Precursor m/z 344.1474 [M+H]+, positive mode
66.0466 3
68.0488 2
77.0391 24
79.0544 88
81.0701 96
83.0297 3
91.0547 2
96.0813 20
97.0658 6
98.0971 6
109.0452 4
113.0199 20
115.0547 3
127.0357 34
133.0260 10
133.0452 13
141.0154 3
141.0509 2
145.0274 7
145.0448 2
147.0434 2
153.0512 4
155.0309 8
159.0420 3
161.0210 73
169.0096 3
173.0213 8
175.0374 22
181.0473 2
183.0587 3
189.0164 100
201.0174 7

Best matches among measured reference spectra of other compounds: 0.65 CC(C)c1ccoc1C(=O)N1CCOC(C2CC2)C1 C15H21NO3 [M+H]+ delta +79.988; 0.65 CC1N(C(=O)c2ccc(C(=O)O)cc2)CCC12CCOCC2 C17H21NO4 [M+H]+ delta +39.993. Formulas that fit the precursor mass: C13H26ClNO7 (+1.0 ppm), C17H20F3NO3 (+1.7 ppm), C13H19F2N7S (+3.1 ppm), C20H25NS2 (-7.9 ppm), C16H22FNO6 (-8.7 ppm); 54 CHNOPSFCl formulas within 10 ppm. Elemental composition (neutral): C17H20F3NO3. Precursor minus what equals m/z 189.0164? C9H17NO. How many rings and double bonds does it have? 7. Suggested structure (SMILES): C=CCOc1ccc(C(F)(F)F)cc1C(=O)NC1CCC(O)CC1. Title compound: N-(4-hydroxycyclohexyl)-2-(prop-2-en-1-yloxy)-5-(trifluoromethyl)benzamide. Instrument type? Bruker timsTOF Pro 2. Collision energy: 60 eV. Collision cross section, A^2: 181.1.
